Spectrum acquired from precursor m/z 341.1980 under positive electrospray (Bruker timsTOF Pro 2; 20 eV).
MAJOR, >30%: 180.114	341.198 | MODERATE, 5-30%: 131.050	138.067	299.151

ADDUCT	[M+H]+
CANDIDATE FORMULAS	C19H24N4O2 (+2.3 ppm), C18H29ClN2O2 (-3.0 ppm), C14H25ClN8 (+4.9 ppm); 37 CHNOPSFCl formulas within 10 ppm
FORMULA	C19H24N4O2
PRECURSOR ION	C19H25N4O2+
FRAGMENTS	299.151 C16H19N4O2+; 180.114 C9H14N3O+; 138.067 C6H8N3O+; 131.050 C9H7O+
NEUTRAL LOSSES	C3H6 (propene) to 299.151
SMILES	Cc1nn(C(C)C)c(C)c1NC(=O)N(C)Cc1cc2ccccc2o1
